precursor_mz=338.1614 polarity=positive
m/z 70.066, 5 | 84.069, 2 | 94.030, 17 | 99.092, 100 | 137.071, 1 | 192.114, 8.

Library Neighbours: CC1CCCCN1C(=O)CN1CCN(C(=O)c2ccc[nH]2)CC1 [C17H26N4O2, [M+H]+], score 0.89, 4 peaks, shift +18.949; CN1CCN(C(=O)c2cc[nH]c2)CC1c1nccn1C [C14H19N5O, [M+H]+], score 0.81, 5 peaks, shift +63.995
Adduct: [M+H]+
Formula: C18H19N5O2
Smiles: O=C(c1ccc[nH]1)N1CCN(Cc2nc(-c3ccccc3)no2)CC1
Instrument: Bruker timsTOF Pro 2
Collision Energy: 40 eV
Ccs: 188.0
